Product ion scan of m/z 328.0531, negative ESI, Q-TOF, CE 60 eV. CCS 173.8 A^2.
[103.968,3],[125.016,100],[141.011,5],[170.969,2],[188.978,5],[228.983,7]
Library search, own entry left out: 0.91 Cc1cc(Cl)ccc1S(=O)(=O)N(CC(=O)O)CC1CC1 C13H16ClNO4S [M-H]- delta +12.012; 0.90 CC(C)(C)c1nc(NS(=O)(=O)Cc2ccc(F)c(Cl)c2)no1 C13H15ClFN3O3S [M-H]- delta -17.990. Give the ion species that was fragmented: [M-H]-. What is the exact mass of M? 329.0601. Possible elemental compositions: C13H16ClN3O3S (+0.9 ppm), C21H12ClNO (-1.1 ppm), C11H21ClNO4PS (-4.2 ppm), C10H14ClF2N3O5 (+4.2 ppm), C17H7F4N3 (+8.4 ppm); 81 CHNOPSFCl formulas within 10 ppm. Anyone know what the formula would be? C13H16ClN3O3S. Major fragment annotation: 188.978 C7H6ClO2S-; 125.016 C7H6Cl-. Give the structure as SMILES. Cc1cc(Cl)ccc1S(=O)(=O)Nc1noc(C(C)(C)C)n1.
